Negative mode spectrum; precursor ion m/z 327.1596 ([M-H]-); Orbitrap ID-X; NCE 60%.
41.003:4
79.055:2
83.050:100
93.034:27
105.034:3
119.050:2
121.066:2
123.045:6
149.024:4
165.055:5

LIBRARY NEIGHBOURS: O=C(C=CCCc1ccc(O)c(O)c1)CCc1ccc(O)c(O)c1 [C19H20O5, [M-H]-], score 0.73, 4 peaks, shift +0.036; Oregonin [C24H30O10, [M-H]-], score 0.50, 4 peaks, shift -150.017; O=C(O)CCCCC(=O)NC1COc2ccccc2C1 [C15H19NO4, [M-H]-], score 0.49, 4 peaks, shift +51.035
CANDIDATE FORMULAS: C20H24O4 (-1.8 ppm), C13H24N6O2S (-3.9 ppm), C13H29FN2O2S2 (+4.4 ppm); 21 CHNOPSFCl formulas within 5 ppm
FORMULA: C20H24O4
PRECURSOR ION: C20H23O4-
FRAGMENTS: 93.034 C6H5O-; 83.050 C5H7O-; 41.003 C2HO-
CLASS: Phenylpropanoids and polyketides > Diarylheptanoids > Linear diarylheptanoids
SMILES: COC(CCc1ccc(O)cc1)CC(=O)CCc1ccc(O)cc1
NAME: 1,7-Bis(4-hydroxyphenyl)-5-methoxy-3-heptanone
